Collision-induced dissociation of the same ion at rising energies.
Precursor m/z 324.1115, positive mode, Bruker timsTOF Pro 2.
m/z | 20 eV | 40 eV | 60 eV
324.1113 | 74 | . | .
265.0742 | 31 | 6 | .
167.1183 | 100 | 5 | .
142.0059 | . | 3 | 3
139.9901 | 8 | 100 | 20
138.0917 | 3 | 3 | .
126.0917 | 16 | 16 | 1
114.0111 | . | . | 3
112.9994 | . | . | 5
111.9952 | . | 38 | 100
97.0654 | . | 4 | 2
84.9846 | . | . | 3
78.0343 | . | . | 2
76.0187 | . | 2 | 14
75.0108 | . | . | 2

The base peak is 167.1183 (C9H15N2O+) when the collision energy is low and 111.9952 (C5H3ClN+) when it is high.
1. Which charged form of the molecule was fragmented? [M+H]+
2. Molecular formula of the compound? C15H18ClN3O3
3. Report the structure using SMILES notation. CNC(=O)C12CCOCC1CN(C(=O)c1cncc(Cl)c1)C2
